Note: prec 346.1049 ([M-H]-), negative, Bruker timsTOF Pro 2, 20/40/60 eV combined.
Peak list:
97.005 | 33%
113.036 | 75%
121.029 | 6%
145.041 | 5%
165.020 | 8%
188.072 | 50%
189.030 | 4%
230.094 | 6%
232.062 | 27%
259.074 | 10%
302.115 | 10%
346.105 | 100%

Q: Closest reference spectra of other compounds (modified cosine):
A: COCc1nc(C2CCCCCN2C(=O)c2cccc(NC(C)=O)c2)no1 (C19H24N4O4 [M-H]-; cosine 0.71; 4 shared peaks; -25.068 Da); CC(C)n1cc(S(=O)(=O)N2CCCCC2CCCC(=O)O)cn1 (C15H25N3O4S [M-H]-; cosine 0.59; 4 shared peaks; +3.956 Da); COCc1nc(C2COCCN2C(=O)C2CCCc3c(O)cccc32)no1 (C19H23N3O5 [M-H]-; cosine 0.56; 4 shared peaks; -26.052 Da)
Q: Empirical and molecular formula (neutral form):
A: C16H17N3O6
Q: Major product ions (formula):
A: 302.115 C15H16N3O4-, 259.074 C13H11N2O4-, 232.062 C12H10NO4-, 230.094 C12H12N3O2-, 188.072 C11H10NO2-, 121.029 C7H5O2-, 113.036 C4H5N2O2-, 97.005 C3HN2O2-
Q: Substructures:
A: carboxylic acid, amide, methoxy, benzene ring, morpholine
Q: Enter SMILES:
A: C(OC)c1nc(C2COCCN2C(=O)c2cccc(C(=O)O)c2)no1
Q: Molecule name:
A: 3-{3-[5-(methoxymethyl)-1,2,4-oxadiazol-3-yl]morpholine-4-carbonyl}benzoic acid
